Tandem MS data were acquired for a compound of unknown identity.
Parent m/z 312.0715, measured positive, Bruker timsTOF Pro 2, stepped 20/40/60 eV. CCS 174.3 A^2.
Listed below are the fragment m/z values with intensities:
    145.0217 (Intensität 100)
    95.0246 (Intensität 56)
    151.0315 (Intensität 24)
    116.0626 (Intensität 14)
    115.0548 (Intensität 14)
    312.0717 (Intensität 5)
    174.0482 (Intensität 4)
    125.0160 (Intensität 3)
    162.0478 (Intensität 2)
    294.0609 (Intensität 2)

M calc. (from [M+H]+): 312.0715 - 1.0073 = 311.0642 Da
Formula: C14H12ClF2N3O, +1.7 ppm, RDBE 9 (one of 56 candidates at 10 ppm).
How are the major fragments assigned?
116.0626 C4H7FN3+, loss of C10H6ClFO
115.0548 C9H7+, loss of C5H6ClF2N3O
95.0246 C4H3N2O+, loss of C10H10ClF2N
Explained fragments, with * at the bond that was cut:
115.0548 *c1cccc(C2CC2*)c1
95.0246 *C(=O)c1ccn(*)n1
This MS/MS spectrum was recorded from O=C(NC1CC1c1cccc(Cl)c1)c1ccn(C(F)F)n1, which has the formula C14H12ClF2N3O.
